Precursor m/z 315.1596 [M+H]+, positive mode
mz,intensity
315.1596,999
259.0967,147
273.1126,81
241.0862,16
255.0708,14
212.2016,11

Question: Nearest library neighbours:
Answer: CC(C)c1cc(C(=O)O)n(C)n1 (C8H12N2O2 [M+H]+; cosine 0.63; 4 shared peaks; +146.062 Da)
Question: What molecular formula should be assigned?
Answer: C19H22O4
Question: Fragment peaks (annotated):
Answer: 273.1126 C16H17O4+
Question: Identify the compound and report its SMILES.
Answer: C(C)(C)(C=C)c1cc2cc3c(cc2oc1=O)OC(C(C)(C)O)C3
Question: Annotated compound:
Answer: Rutamarin alcohol
Question: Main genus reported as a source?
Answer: Ruta
Question: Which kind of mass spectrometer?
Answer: Orbitrap ID-X
Question: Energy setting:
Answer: 20% (normalized)
